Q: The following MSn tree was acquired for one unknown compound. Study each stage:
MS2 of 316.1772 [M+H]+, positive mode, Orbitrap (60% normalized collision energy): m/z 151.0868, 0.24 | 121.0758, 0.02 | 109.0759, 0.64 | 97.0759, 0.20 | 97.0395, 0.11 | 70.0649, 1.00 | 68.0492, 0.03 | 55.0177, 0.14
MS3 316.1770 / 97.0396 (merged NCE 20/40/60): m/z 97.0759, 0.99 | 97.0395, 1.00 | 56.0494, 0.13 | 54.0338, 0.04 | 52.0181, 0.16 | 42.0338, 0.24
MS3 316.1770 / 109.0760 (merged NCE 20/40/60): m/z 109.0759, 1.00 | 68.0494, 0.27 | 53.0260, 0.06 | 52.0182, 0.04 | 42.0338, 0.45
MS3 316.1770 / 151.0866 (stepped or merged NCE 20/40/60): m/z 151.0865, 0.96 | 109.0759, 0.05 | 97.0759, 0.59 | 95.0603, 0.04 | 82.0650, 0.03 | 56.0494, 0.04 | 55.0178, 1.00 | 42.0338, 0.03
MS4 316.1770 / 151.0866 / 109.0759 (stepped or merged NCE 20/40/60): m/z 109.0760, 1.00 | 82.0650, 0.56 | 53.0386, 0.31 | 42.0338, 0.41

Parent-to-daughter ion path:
C16H22N5O2+, minus C12H17N3O gives C4H5N2O+
C16H22N5O2+, minus C10H13N3O2 gives C6H9N2+
C16H22N5O2+, minus C8H11N3O gives C8H11N2O+, minus C2H2O gives C6H9N2+
1. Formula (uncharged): C16H21N5O2
2. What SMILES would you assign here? Cc1n[nH]c(C)c1CCC(=O)N1CCC(Oc2cccnn2)C1
